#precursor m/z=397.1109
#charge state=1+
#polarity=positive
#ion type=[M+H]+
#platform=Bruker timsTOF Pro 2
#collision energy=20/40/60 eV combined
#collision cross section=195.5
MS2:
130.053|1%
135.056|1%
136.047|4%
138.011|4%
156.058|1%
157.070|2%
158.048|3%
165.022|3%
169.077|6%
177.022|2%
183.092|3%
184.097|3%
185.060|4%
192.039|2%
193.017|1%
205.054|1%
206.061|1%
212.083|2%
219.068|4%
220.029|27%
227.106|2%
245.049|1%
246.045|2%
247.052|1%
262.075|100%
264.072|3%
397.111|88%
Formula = C17H21ClN4O3S
Smiles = CC(C)c1c(NC(=O)N2CCS(=O)(=O)CC2)cnn1-c1ccccc1Cl
